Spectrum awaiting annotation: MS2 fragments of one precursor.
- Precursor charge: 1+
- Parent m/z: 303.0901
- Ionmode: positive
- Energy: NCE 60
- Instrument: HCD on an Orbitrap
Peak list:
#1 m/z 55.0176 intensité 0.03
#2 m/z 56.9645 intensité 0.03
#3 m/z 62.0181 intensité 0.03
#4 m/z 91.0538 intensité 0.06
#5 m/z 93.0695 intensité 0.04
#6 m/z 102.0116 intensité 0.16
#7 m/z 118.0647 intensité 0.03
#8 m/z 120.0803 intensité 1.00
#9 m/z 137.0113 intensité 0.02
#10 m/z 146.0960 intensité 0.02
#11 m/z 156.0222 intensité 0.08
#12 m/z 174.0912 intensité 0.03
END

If [M+H]+ is correct, the neutral compound is 303.0901 - 1.0073 = 302.0828 Da.
25 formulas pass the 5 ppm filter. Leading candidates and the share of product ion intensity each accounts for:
C9H15ClN8S -0.2 ppm, 94%
C9H14F4N4OS +1.3 ppm, 93%
C14H14N4O2S -3.1 ppm, 97%
Unlike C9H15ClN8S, C14H14N4O2S can explain m/z 55.0176, namely as C3H3O+.
Assigned: C14H14N4O2S; ppm error -3.1; rings + double bonds 10.
With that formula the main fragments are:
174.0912 C11H12NO+, loss of C3H3N3OS
156.0222 C5H6N3OS+, loss of C9H9NO
120.0803 C8H10N+, loss of C6H5N3O2S
102.0116 C2H4N3S+, loss of C12H11NO2
93.0695 C7H9+, loss of C7H6N4O2S
91.0538 C7H7+, loss of C7H8N4O2S
Assign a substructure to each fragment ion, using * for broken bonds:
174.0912 *C1CC(=O)N(c2ccc(C)cc2)C1
120.0803 *CN(*)c1ccc(C)cc1
102.0116 *Nc1nncs1
93.0695 *c1ccc(C)cc1
These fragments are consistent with 1-(4-methylphenyl)-5-oxo-N-(1,3,4-thiadiazol-2-yl)pyrrolidine-3-carboxamide, C14H14N4O2S (n1ncsc1NC(=O)C1CC(=O)N(c2ccc(C)cc2)C1).
